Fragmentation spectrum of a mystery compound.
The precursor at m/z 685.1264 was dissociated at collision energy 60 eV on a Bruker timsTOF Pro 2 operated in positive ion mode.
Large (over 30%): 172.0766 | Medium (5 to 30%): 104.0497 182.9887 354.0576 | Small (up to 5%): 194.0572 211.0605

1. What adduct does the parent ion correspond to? [2M+Na]+
2. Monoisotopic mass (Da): 331.0678
3. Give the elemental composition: C17H14FNO3S
4. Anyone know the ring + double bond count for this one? 11
5. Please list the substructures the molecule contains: sulfone; benzene ring; aryl fluoride
6. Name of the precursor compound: 4-[(4-fluorobenzenesulfonyl)methyl]-5-methyl-2-phenyl-1,3-oxazole
7. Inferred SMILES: c1cc(F)ccc1S(=O)(=O)Cc1nc(-c2ccccc2)oc1C
